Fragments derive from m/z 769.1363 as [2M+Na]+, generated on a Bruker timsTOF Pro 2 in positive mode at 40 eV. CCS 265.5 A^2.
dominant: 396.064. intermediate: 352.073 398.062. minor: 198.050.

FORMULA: C17H15N3O5S
SMILES: CCOC(=O)c1ccccc1NC(=O)Cn1c(-c2cccs2)noc1=O
